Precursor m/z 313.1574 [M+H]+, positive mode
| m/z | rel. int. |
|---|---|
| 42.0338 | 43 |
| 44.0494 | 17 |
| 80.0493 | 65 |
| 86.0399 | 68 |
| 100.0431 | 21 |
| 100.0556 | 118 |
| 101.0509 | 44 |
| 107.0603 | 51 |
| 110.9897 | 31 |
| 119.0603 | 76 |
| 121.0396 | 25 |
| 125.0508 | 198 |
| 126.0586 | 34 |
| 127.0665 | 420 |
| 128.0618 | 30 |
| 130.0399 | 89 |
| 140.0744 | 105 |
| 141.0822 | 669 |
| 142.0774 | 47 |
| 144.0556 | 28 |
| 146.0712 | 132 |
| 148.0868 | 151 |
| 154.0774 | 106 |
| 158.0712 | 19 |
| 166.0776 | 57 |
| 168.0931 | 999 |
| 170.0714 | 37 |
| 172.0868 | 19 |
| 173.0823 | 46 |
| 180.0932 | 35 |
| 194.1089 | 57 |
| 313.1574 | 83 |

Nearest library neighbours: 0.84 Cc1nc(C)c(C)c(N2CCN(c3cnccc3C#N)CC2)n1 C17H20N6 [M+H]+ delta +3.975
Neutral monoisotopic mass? 312.1499
Write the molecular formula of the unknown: C16H17FN6
Which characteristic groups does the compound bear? nitrile; pyridine; piperazine; pyrimidine; aryl fluoride
Output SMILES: Cc1nc(C)c(F)c(N2CCN(c3ccc(C#N)nc3)CC2)n1
Which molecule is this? 5-[4-(5-fluoro-2,6-dimethylpyrimidin-4-yl)piperazin-1-yl]pyridine-2-carbonitrile
Instrument: Orbitrap ID-X
CE: NCE 60%
